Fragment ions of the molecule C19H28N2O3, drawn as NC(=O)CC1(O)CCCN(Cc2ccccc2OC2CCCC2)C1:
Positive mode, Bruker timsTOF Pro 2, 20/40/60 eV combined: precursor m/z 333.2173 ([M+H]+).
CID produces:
77.039 16 C6H5+
79.054 11 C6H7+
107.049 100 C7H7O+
175.112 10 C12H15O+
333.218 55 C19H29N2O3+
CCS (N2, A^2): 177.0
